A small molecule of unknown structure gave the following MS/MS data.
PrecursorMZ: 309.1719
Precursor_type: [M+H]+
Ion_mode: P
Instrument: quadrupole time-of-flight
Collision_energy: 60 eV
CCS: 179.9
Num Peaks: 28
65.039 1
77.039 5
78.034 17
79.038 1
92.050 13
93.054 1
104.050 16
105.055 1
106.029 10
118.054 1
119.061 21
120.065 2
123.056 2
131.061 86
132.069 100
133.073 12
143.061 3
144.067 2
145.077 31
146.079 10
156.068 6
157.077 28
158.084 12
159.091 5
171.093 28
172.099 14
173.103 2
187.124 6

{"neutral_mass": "308.1637", "precursor_ion": "C18H21N4O+", "fragments": "172.099 C11H12N2+, 171.093 C11H11N2+, 157.077 C10H9N2+, 145.077 C9H9N2+, 132.069 C8H8N2+, 131.061 C8H7N2+, 119.061 C7H7N2+, 78.034 C5H4N+", "formula": "C18H20N4O", "rdbe": "11", "groups": "amide, benzene ring, pyridine, imidazole", "smiles": "c1cnccc1C(=O)NC(c1nc2ccccc2[nH]1)C(C)CC"}
